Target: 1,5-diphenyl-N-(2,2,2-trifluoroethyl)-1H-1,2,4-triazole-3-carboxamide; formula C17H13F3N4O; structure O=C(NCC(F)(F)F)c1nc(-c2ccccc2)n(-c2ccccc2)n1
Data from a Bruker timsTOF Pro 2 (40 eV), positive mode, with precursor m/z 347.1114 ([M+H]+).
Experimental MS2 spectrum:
77.0398 / 9, 89.0397 / 5, 117.0456 / 33, 129.0454 / 4, 145.0405 / 7, 248.0826 / 100 C15H10N3O+, 266.0930 / 4
